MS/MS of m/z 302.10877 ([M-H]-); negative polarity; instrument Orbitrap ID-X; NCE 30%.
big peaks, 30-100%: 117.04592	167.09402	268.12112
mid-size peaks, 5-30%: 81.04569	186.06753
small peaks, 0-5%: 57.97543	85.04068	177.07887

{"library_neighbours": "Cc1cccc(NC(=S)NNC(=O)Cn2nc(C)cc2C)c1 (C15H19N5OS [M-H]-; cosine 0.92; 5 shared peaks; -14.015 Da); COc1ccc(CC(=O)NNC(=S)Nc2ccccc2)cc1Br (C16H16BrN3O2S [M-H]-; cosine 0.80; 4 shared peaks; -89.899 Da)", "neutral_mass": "303.1154", "formula": "C14H17N5OS", "rdbe": "9", "smiles": "c1ccccc1NC(=S)NNC(=O)CCn1cc(C)cn1", "name": "2-[3-(4-methyl-1H-pyrazol-1-yl)propanoyl]-N-phenylhydrazinecarbothioamide"}
